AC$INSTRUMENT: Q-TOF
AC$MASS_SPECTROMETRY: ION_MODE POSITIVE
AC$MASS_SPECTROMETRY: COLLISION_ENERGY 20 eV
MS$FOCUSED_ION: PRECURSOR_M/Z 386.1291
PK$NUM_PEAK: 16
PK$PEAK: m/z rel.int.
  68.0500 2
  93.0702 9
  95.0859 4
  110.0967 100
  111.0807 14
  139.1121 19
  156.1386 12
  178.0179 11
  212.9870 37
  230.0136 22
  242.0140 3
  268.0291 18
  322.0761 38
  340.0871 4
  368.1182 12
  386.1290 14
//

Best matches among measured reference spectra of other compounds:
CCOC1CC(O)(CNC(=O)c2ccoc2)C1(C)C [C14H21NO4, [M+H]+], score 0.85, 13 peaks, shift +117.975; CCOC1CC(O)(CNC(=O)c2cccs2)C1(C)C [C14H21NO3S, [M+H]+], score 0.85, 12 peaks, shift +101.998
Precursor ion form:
[M+H]+
What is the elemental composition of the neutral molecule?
C19H25Cl2NO3
Assign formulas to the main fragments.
322.0761 C17H18Cl2NO+; 212.9870 C10H7Cl2O+; 110.0967 C7H12N+
rdbe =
7
Structure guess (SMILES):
c1(Cl)c(Cl)cccc1C1CC1C(=O)NCC1(O)CC(OCC)C1(C)C
